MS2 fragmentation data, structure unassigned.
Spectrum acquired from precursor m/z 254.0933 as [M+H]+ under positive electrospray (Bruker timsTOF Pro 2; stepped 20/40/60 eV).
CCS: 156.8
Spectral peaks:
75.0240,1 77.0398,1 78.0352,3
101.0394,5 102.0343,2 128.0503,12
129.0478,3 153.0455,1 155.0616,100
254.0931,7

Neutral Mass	253.0851
Precursor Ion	C14H12N3O2+
Formula	C14H11N3O2
Smiles	O=C1CCC(=O)N1Cc1cn2ccccc2c1C#N
